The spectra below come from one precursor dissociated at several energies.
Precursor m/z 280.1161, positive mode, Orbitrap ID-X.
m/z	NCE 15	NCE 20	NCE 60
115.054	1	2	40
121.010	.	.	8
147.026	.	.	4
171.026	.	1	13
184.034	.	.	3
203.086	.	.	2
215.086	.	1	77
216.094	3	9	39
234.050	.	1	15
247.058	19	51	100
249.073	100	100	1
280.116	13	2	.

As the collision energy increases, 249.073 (C17H13S+) gives way to 247.058 (C17H11S+) as the dominant ion.
What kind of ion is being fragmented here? [M+H]+
Note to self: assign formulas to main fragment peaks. 249.073 C17H13S+; 247.058 C17H11S+; 234.050 C16H10S+
Formula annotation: C18H17NS
Structure, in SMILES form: CNCc1ccccc1Sc1cccc2ccccc12
Common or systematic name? IFN alpha-IFNAR-IN-1
